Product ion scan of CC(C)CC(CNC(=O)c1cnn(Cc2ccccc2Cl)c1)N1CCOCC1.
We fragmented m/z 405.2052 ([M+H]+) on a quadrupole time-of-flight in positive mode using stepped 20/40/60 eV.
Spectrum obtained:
88.076: 21 C4H10NO+
100.076: 39 C5H10NO+
125.016: 1000 C7H6Cl+
170.155: 39 C10H20NO+
219.033: 867 C11H8ClN2O+
236.059: 135 C11H11ClN3O+
318.137: 393 C17H21ClN3O+
405.206: 751 C21H30ClN4O2+
CCS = 206.2
